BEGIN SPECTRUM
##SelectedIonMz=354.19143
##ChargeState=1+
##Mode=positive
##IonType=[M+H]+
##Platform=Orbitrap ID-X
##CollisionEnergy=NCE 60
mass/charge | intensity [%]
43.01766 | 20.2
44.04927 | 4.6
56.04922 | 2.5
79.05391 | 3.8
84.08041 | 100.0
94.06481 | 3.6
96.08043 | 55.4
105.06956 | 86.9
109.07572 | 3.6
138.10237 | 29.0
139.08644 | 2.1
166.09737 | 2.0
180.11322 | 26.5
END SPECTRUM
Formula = C19H23N5O2
Smiles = Cc1ccc(Cc2noc(CN3CCCCC3c3nc(C)no3)n2)cc1
